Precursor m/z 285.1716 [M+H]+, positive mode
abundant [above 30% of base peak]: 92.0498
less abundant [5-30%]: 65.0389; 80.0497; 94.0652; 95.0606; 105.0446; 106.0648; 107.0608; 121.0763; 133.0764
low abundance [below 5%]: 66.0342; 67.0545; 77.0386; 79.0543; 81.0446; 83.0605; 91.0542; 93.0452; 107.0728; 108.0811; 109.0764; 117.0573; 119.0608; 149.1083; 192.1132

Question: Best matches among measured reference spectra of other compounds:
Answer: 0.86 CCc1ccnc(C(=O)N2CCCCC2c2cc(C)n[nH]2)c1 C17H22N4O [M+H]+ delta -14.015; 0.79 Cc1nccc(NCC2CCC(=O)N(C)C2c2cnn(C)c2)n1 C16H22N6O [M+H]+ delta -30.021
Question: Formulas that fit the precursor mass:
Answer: C16H20N4O (+2.2 ppm), C15H25ClN2O (-4.3 ppm), C9H17FN10 (+7.6 ppm), C13H26F2O2S (+7.6 ppm), C10H25ClN4O3 (+9.9 ppm); 17 CHNOPSFCl formulas within 10 ppm
Question: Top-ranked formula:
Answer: C16H20N4O
Question: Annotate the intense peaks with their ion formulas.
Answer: 133.0764 C8H9N2+; 121.0763 C7H9N2+; 106.0648 C7H8N+; 95.0606 C5H7N2+; 94.0652 C6H8N+; 92.0498 C6H6N+; 80.0497 C5H6N+; 65.0389 C5H5+
Question: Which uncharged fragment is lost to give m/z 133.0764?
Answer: C8H12N2O
Question: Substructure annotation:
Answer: amide; pyridine; piperidine; pyrazole
Question: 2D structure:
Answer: Cc1cccc(C(=O)N2CCCCC2c2ccnn2C)n1
Question: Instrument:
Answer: Bruker timsTOF Pro 2
Question: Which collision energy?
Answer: 60 eV
Question: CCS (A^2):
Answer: 172.1
